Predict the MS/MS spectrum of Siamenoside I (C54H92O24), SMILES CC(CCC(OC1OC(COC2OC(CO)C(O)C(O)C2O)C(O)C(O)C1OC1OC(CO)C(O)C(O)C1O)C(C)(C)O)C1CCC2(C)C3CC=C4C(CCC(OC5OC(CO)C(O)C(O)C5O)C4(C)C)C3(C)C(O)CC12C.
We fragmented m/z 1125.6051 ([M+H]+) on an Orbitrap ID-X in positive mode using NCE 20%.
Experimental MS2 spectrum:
Peak m/z	Relative	annotation
85.0282	37	C4H5O2+
97.0282	9	C5H5O2+
127.0388	21	C6H7O3+
127.1114	6
145.0493	91	C6H9O4+
163.0599	68	C6H11O5+
203.1797	6
207.1746	6
271.0810	6
289.0919	13
325.1126	100
405.3506	17
423.3616	82
441.3721	60
459.3821	18
603.4242	7	C36H59O7+
